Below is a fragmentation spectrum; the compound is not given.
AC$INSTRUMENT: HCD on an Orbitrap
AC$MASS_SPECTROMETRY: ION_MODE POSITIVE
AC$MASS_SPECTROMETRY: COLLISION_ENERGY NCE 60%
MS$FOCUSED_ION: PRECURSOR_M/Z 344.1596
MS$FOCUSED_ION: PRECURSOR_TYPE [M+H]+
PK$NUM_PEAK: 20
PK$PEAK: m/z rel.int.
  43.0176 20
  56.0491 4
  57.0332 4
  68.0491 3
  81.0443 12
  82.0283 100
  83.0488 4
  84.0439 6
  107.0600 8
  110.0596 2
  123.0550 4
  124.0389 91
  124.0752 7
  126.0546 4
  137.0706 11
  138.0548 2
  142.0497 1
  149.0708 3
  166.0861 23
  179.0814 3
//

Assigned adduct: [M+H]+. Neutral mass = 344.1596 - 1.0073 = 343.1523 Da.
24 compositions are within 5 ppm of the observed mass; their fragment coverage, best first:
C13H22ClN7O2 -0.1 ppm, 100%
C12H22N7O3P +0.4 ppm, 100%
C18H21N3O4 -2.6 ppm, 100%
Tie-break: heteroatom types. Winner C18H21N3O4 (-2.6 ppm, RDBE 10); runner-up C13H22ClN7O2 needs more element kinds.
Fragment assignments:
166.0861 C9H12NO2+, loss of C9H10N2O2
137.0706 C7H9N2O+, loss of C11H13NO3
124.0752 C7H10NO+, loss of C11H12N2O3
124.0389 C6H6NO2+, loss of C12H16N2O2
107.0600 C6H7N2+, loss of C12H15NO4
84.0439 C4H6NO+, loss of C14H16N2O3
82.0283 C4H4NO+, loss of C14H18N2O3
81.0443 C4H5N2+, loss of C14H17NO4
43.0176 C2H3O+, loss of C16H19N3O3
Product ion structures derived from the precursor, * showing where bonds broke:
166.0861 *Oc1cc(C)n(C2CC2)c(=O)c1
124.0389 *C(=O)c1c(C)noc1C
84.0439 *C(=O)N1CC(*)C1
Identified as Cc1noc(C)c1C(=O)N1CC(Oc2cc(C)n(C3CC3)c(=O)c2)C1 (molecular formula C18H21N3O4).
